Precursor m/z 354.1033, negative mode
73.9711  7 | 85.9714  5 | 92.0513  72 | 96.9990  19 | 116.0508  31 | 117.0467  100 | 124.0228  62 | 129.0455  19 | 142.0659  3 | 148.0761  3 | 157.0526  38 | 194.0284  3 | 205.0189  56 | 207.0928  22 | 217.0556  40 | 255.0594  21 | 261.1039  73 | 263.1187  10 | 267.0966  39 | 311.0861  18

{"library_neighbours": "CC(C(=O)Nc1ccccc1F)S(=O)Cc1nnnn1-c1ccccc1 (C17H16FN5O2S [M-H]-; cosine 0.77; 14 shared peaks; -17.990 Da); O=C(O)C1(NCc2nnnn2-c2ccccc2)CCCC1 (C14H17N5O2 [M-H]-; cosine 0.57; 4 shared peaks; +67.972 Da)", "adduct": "[M-H]-", "candidate_formulas": "C17H17N5O2S (+0.8 ppm), C12H23FN3O4PS (-7.1 ppm), C19H15F2N3O2 (-7.5 ppm); 85 CHNOPSFCl formulas within 10 ppm", "formula": "C17H17N5O2S", "fragments": "217.0556 C10H9N4S-, 205.0189 C8H5N4OS-, 157.0526 C8H5N4-, 116.0508 C8H6N-, 92.0513 C6H6N-", "smiles": "CC(C(=O)Nc1ccccc1)S(=O)Cc1nnnn1-c1ccccc1", "instrument": "Bruker timsTOF Pro 2", "collision_energy": "stepped 20/40/60 eV", "ccs": "176.5"}
